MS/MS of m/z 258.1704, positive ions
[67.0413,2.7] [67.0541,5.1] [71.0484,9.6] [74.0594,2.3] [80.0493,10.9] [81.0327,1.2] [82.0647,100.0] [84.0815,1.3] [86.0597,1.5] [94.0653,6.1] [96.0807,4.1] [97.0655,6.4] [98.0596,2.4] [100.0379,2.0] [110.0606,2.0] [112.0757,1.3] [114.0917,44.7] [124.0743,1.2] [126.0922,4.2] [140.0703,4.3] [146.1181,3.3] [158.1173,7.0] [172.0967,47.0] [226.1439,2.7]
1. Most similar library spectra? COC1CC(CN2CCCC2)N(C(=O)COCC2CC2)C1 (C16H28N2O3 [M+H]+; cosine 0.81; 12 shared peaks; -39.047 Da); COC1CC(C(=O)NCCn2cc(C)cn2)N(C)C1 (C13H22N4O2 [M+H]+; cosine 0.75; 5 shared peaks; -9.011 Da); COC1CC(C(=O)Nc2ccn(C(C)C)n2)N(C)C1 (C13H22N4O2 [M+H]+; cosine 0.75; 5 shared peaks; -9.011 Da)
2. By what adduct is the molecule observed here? [M+H]+
3. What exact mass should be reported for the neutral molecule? 257.1627
4. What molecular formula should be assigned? C13H23NO4
5. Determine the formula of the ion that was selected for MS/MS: C13H24NO4+
6. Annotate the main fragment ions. 172.0967 C8H14NO3+, 114.0917 C6H12NO+, 82.0647 C5H8N+, 80.0493 C5H6N+, 71.0484 C4H7O+
7. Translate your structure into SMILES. COCC1CC(OC)CN1C(=O)COCC1CC1
8. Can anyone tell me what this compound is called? 2-(cyclopropylmethoxy)-1-[(2S,4R)-4-methoxy-2-(methoxymethyl)pyrrolidin-1-yl]ethan-1-one
9. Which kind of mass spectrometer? Bruker timsTOF Pro 2
10. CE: 40 eV
11. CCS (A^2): 157.2
